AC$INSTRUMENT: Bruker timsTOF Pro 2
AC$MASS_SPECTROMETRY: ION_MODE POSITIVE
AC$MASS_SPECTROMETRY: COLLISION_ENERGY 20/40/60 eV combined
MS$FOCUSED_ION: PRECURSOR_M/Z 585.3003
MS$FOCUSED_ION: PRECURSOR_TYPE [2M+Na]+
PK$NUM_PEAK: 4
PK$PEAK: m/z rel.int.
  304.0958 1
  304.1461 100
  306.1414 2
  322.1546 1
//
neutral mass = 281.1562
formula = C14H23N3OS
